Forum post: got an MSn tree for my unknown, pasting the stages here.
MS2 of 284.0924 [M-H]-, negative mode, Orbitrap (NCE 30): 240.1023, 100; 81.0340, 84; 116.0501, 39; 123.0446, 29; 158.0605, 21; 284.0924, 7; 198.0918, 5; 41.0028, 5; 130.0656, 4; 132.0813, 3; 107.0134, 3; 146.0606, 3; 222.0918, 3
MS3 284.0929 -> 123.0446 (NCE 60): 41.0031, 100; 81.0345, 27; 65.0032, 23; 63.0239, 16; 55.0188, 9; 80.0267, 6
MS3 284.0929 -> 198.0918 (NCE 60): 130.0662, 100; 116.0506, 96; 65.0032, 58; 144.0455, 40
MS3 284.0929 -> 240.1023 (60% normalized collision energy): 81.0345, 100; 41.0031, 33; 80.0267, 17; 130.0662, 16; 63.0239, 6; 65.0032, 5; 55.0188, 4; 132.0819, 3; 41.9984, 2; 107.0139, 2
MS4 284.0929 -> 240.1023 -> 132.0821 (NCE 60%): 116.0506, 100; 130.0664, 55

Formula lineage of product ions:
C16H14NO4- -(C9H7NO2)-> C7H7O2-
C16H14NO4- -(C3H2O3)-> C13H12NO-
C16H14NO4- -(CO2)-> C15H14NO2- -(C6H4O2)-> C9H10N-
1. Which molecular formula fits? C16H15NO4
2. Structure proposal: Cc1ccc(C(=O)N2CC(CC(=O)O)c3ccccc32)o1
